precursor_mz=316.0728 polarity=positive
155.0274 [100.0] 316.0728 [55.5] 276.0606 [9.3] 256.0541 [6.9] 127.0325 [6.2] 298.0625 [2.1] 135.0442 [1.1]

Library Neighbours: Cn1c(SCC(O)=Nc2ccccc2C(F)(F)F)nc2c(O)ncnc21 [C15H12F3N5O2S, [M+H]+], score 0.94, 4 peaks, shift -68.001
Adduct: [M+H]+
Neutral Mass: 315.0653
Candidate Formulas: C8H18N3O6PS (+0.4 ppm), C13H12F3N3OS (+0.7 ppm), C11H15ClN5O2P (+1.1 ppm), C12H14ClF4NO2 (+1.9 ppm); 33 CHNOPSFCl formulas within 5 ppm
Formula: C13H12F3N3OS
Precursor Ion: C13H13F3N3OS+
Smiles: Cn1ccnc1SCC(=O)Nc1ccccc1C(F)(F)F
Instrument: Orbitrap ID-X
Collision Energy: NCE 20%
